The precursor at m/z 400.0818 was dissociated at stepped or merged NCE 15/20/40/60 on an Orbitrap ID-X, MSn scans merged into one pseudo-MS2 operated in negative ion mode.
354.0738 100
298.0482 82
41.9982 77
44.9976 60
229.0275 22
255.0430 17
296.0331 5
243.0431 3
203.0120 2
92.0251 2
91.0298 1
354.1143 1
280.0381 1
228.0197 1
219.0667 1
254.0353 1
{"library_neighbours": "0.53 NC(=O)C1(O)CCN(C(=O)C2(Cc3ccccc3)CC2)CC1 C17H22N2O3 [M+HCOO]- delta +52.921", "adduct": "[M+HCOO]-", "formula": "C17H14ClN5O2", "fragments": "296.0331 C14H7ClN5O-, 41.9982 CNO-", "rdbe": "13", "smiles": "O=c1c2cnc3nc(-c4ccc(Cl)cc4)nn3c2ccn1CCCO"}
